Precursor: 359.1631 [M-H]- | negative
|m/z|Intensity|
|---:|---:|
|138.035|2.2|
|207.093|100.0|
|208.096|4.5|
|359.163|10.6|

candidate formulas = C17H29O6P (+0.6 ppm), C17H21FN6O2 (-1.7 ppm), C15H30ClFO6 (-3.1 ppm), C16H28N2O5S (-4.2 ppm); 67 CHNOPSFCl formulas within 10 ppm
formula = C17H21FN6O2
smiles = CC(NC(=O)N1CCN(C(=O)c2ccc(F)cc2)CC1)c1ncnn1C
name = 4-(4-fluorobenzoyl)-N-[1-(1-methyl-1H-1,2,4-triazol-5-yl)ethyl]piperazine-1-carboxamide
instrument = Bruker timsTOF Pro 2
collision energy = 20 eV
ccs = 198.3
